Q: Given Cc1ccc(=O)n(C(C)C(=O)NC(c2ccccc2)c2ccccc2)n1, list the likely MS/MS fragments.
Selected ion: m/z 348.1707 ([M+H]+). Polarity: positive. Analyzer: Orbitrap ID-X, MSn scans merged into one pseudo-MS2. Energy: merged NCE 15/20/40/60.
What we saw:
167.0855 100 C13H11+
137.0709 69 C7H9N2O+
165.0691 50 C13H9+
152.0619 44
111.0552 14 C5H7N2O+
166.0777 13 C13H10+
163.0541 11 C13H7+
164.0620 9 C13H8+
68.0494 7
150.0463 7
128.0619 7
115.0541 5
141.0698 4
42.0338 4 C2H4N+
66.0337 4
96.0443 4
